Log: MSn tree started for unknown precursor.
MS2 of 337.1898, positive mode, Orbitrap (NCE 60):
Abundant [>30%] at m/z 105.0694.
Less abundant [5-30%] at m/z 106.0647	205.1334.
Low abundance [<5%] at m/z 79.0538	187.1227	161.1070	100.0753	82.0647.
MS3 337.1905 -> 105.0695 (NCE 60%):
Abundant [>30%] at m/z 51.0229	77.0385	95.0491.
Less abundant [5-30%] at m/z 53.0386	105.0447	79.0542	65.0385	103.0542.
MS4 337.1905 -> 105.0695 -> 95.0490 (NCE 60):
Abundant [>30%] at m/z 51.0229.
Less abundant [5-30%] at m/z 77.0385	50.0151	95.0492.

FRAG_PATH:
C21H25N2O2+ -(C13H16N2O2)-> C8H9+
adduct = [M+H]+
formula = C21H24N2O2
smiles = Cc1cccc(CC(=O)Nc2ccc(C)c(N3CCCCC3=O)c2)c1
